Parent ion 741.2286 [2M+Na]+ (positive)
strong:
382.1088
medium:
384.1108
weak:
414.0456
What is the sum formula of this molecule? C19H21NO4S. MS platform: Bruker timsTOF Pro 2. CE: 60 eV. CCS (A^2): 250.9.
